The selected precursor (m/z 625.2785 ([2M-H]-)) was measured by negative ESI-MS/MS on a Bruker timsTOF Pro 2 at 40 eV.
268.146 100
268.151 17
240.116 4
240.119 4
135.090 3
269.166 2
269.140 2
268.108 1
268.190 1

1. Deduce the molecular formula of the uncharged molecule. C17H19N3O3
2. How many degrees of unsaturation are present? 10
3. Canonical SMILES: C(=O)(O)Cc1ccc(NC(=O)c2cn(CC)nc2C2CC2)cc1
